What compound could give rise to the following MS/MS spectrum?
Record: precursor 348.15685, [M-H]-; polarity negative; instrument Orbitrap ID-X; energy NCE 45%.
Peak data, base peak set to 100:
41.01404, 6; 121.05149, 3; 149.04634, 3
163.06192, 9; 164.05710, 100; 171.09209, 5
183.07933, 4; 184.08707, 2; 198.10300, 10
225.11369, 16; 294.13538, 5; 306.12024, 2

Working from [M-H]-: M = 348.15685 + 1.0073 = 349.1641 Da.
Got 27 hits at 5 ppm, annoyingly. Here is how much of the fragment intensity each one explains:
C8H25F2N9S2 -0.3 ppm, 74%
C18H27N3S2 -1.5 ppm, 76%
C18H19N7O -2.8 ppm, 99%
C11H24N7O4P +4.0 ppm, 90%
Final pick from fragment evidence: C18H19N7O, at -2.8 ppm, RDBE 13.
MS2 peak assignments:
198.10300 C12H12N3-, loss of C6H6N4O
183.07933 C11H9N3-, loss of C7H9N4O
171.09209 C11H11N2-, loss of C7H7N5O
164.05710 C6H6N5O-, loss of C12H12N2
121.05149 C5H5N4-, loss of C13H13N3O
Hence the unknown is Cc1ccc(C)c(-n2ncc(Nc3nc4c(cnn4C)c(=O)[nH]3)c2C)c1, corresponding to C18H19N7O.
